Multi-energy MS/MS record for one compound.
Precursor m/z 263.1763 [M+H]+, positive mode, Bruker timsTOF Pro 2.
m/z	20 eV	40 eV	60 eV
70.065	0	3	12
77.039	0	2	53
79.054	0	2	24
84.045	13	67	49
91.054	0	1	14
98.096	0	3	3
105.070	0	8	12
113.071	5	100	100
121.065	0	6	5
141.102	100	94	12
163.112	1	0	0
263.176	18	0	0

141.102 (C7H13N2O+) dominates at low energy and 113.071 (C5H9N2O+) at high energy.
{"fragments": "141.102 C7H13N2O+; 113.071 C5H9N2O+; 105.070 C8H9+; 91.054 C7H7+; 84.045 C4H6NO+; 79.054 C6H7+; 77.039 C6H5+; 70.065 C4H8N+", "formula": "C15H22N2O2", "smiles": "Cc1cccc(C)c1OCC(C)NC(=O)N1CCC1"}
